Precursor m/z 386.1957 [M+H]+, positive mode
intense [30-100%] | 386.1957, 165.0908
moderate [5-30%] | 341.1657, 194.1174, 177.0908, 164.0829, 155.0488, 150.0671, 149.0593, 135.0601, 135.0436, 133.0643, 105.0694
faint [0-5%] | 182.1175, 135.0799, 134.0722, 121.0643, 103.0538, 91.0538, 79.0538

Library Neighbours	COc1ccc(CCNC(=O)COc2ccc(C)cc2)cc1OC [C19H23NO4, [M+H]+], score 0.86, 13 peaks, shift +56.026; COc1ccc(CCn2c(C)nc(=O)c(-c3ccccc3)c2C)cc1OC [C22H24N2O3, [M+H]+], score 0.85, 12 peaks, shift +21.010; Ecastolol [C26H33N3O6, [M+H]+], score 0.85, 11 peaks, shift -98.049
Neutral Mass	385.1889
Candidate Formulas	C22H27NO5 (-1.3 ppm), C18H23F4N5 (-1.4 ppm), C15H33ClN3O4P (-3.4 ppm); 30 CHNOPSFCl formulas within 5 ppm
Formula	C22H27NO5
Fragments	165.0908 C10H13O2+; 150.0671 C9H10O2+; 135.0436 C8H7O2+
Smiles	COc1ccc(CCNC(=O)COc2cccc3c2OC(C)(C)C3)cc1OC
Instrument	Orbitrap ID-X
Collision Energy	stepped or merged NCE 20/30/60
